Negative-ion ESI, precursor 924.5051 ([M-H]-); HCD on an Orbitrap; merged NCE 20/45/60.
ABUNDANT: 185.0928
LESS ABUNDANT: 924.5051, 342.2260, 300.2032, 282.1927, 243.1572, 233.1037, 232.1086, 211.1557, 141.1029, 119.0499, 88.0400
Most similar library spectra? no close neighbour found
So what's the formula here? C43H67N13O10
Report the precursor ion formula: C43H66N13O10-
Product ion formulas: 342.2260 C14H28N7O3-; 243.1572 C9H19N6O2-; 185.0928 C8H13N2O3-; 141.1029 C7H13N2O-; 88.0400 C3H6NO2-
Q: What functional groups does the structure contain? carboxylic acid; amide; phenol; secondary amine; guanidine; benzene ring; pyrrolidine
What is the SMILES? O=C(CNC)NC(CCCN=C(N)N)C(=O)NC(C(=O)NC(Cc1ccc(O)cc1)C(=O)NC(C(=O)NC(Cc1cnc[nH]1)C(=O)N1CCCC1C(=O)NC(C)C(=O)O)C(C)CC)C(C)C
